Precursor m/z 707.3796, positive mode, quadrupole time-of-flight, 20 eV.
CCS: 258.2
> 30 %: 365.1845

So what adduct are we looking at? [2M+Na]+. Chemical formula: C20H26N2O3. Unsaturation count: 9.
